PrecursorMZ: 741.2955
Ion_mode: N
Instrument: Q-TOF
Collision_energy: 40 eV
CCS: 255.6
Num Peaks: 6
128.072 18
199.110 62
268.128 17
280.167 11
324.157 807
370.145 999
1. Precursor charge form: [2M-H]-
2. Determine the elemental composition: C16H25N3O5S
3. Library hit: 1-{2-[N-methyl-1-(3-propanoyl-1,3-thiazolidin-4-yl)formamido]acetyl}piperidine-3-carboxylic acid
4. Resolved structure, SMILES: CCC(=O)N1CSCC1C(=O)N(C)CC(=O)N1CCCC(C(=O)O)C1
